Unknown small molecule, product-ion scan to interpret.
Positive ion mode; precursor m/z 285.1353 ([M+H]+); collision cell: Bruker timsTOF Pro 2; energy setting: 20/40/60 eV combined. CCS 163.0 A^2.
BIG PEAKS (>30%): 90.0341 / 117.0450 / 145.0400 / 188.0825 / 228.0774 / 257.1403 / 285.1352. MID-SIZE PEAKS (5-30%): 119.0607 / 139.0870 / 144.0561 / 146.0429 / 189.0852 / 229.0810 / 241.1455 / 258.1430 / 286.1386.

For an [M+H]+ ion, the uncharged species has mass 285.1353 - 1.0073 = 284.1280 Da.
25 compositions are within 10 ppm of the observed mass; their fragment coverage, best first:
C15H16N4O2 +2.5 ppm, 89%
C8H13FN10O +7.9 ppm, 64%
C7H18ClFN8O +1.4 ppm, 57%
m/z 241.1455 fits C14H17N4+ from C15H16N4O2 but has no sub-formula in C8H13FN10O.
Best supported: C15H16N4O2, mass error +2.5 ppm, RDBE 10.
Taking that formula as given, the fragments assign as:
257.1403 C14H17N4O+, loss of carbon monoxide (CO)
228.0774 C12H10N3O2+, loss of C3H7N
188.0825 C10H10N3O+, loss of C5H7NO
145.0400 C8H5N2O+, loss of C7H12N2O
90.0341 C6H4N+, loss of C9H13N3O2
Substructures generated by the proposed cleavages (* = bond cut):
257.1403 *CN(CCN(*)C1CC1)C(=O)c1nc2ccccc2[nH]1
228.0774 *CCN(CC(*)=O)C(=O)c1nc2ccccc2[nH]1
145.0400 *C(=O)c1nc2ccccc2[nH]1
Thus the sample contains 4-(1H-1,3-benzodiazole-2-carbonyl)-1-cyclopropylpiperazin-2-one (C15H16N4O2), drawn as c1cccc2nc(C(=O)N3CCN(C4CC4)C(=O)C3)[nH]c12.
Heads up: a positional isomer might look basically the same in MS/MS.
